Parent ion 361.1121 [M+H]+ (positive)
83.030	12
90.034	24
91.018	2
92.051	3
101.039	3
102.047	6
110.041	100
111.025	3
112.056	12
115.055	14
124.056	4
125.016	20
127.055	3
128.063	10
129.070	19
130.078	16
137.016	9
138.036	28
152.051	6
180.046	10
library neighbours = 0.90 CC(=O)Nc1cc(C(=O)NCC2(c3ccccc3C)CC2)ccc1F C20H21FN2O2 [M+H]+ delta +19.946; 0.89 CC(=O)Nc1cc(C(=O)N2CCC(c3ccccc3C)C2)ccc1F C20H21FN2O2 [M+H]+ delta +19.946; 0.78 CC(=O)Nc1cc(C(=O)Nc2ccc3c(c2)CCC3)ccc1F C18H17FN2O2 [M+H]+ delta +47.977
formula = C19H18ClFN2O2
groups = amide, benzene ring, aryl fluoride, aryl chloride
smiles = CC(=O)Nc1cc(C(=O)NCC2(c3cccc(Cl)c3)CC2)ccc1F
instrument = Bruker timsTOF Pro 2
collision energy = 60 eV
ccs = 184.2
